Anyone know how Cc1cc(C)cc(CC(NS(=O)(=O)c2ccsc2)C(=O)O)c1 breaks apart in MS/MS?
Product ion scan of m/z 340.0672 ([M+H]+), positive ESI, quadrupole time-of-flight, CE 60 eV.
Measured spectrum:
peak 67.054 8.2, peak 77.040 21.4 [C6H5+], peak 78.034 8.6, peak 79.055 28.9, peak 91.054 42.6 [C7H7+], peak 91.058 10.9, peak 93.072 10.3, peak 106.066 41.3, peak 107.050 11.6, peak 132.045 12.1, peak 134.060 18.8, peak 149.070 18.5, peak 168.068 11.8, peak 184.075 14.6, peak 197.072 11.9, peak 211.085 100.0, peak 222.097 9.5, peak 239.115 12.2
CCS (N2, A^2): 180.2
